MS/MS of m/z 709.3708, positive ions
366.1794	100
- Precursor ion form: [2M+Na]+
- What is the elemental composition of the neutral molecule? C19H25N3O3
- MS2 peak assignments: 366.1794 C19H25N3NaO3+
- Instrument: Bruker timsTOF Pro 2
- Energy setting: stepped 20/40/60 eV
- Collision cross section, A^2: 262.9
